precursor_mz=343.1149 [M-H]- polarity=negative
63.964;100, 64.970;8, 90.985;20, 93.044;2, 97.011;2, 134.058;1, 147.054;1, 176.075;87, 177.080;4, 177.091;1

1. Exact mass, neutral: 344.1228
2. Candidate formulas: C15H24N2O3S2 (-1.9 ppm), C16H25O4PS (+3.1 ppm), C13H15F3N6O2 (+3.8 ppm), C16H22FO5P (+9.6 ppm); 80 CHNOPSFCl formulas within 10 ppm
3. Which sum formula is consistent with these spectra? C15H24N2O3S2
4. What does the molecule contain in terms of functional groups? sulfone, urea, thiophene
5. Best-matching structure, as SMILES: CC(Cc1cccs1)NC(=O)N1CCC(C)(C)S(=O)(=O)CC1
6. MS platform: Bruker timsTOF Pro 2
7. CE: 40 eV
8. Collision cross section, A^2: 178.3
